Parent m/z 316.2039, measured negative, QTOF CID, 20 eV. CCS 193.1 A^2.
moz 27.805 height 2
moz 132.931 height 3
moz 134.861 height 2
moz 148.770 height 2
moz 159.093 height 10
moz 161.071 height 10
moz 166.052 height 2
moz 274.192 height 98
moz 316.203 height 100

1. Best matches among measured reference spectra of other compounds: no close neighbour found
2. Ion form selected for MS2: [M-H]-
3. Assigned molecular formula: C18H27N3O2
4. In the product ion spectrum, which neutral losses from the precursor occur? C2H2O (ketene) to 274.192
5. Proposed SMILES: CC(=O)Nc1ccc(C)cc1NCC(=O)NC1CCC(C)CC1
6. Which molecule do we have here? 2-[(2-acetamido-5-methylphenyl)amino]-N-(4-methylcyclohexyl)acetamide
